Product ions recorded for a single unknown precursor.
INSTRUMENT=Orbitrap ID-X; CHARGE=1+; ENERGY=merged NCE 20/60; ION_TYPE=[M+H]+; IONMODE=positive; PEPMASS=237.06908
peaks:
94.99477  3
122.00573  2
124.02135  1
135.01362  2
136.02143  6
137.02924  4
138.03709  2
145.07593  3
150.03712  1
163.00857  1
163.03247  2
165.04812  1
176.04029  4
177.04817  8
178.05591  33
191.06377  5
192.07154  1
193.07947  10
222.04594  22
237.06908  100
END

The [M+H]+ assignment implies a neutral mass of 237.06908 - 1.0073 = 236.0618 Da.
10 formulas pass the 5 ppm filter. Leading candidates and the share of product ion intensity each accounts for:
C11H12N2O2S -0.6 ppm, 100%
C5H11F3N2O5 -0.9 ppm, 37%
C10H14ClFO3 +1.1 ppm, 38%
C19H8 -3.4 ppm, 20%
Formula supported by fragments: C11H12N2O2S, -0.6 ppm, RDBE 7.
The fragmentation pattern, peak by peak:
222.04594 C10H10N2O2S+, loss of a methyl radical (CH3)
193.07947 C10H13N2S+, loss of carbon dioxide (CO2)
191.06377 C10H11N2S+, loss of formic acid (or H2O + CO) (CH2O2)
178.05591 C9H10N2S+, loss of C2H3O2
177.04817 C9H9N2S+, loss of C2H4O2
176.04029 C9H8N2S+, loss of C2H5O2
Substructure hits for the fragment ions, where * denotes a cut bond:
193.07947 *c1sc2nc(CC)nc(C)c2c1C
191.06377 *c1sc2nc(CC)nc(C)c2c1C
Answer: C11H12N2O2S, CCc1nc(C)c2c(C)c(C(=O)O)sc2n1
